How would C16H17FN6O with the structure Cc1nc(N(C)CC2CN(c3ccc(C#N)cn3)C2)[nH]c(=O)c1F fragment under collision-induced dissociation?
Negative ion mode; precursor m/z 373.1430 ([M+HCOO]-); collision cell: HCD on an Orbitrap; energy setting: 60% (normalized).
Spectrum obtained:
large (30-100%): 196.088, 156.057 [C9H6N3-], 118.040 [C6H4N3-] | medium (5-30%): 166.041 [C10H4N3-], 127.031 [C8H3N2-], 91.029 [C5H3N2-], 154.041 | small (0-5%): 327.136 [C16H16FN6O-], 41.998 [CNO-], 55.030, 95.061 [C5H7N2-], 142.041 [C8H4N3-]
